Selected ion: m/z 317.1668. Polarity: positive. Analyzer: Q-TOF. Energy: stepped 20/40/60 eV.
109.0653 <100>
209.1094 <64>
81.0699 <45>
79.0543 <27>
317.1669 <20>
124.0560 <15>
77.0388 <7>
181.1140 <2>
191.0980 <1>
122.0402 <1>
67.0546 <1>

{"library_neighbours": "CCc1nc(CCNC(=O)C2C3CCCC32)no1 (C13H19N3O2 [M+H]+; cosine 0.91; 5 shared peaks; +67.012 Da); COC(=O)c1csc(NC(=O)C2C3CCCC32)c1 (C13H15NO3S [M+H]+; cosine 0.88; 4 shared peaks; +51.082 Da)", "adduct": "[M+H]+", "formula": "C18H21FN2O2", "smiles": "CN(C(=O)C1C2CCCC21)C1CCN(c2ccccc2F)C1=O"}
